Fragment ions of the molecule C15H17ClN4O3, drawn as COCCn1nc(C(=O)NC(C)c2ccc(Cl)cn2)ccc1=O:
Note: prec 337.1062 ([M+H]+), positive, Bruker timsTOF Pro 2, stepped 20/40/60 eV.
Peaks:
Dominant (> 30 %): [140.0269 [C7H7ClN+]]
Intermediate (5–30 %): [337.1074 [C15H18ClN4O3+], 166.0620, 111.9955 [C5H3ClN+], 305.0809 [C14H14ClN4O2+], 104.0504 [C7H6N+]]
Minor (≤ 5 %): [198.0881 [C8H12N3O3+]]
CCS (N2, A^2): 180.5
